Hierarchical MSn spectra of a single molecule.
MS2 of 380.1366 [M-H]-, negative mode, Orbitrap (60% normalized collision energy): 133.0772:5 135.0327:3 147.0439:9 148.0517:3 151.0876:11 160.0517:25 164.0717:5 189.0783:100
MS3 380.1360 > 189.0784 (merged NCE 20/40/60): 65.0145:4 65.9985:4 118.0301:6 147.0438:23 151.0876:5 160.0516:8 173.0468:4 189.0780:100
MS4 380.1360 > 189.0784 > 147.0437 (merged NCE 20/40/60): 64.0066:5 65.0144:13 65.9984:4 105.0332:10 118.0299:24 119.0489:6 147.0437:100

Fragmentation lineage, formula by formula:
C19H18N5O4- -(C10H9NO3)-> C9H9N4O- -(C2H4N)-> C7H5N3O-
Q: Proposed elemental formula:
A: C19H19N5O4
Q: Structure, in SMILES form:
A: C(C)OC(=O)c1ccc(NC(=O)N2CCc3nc4cc[nH]n4c(=O)c3C2)cc1
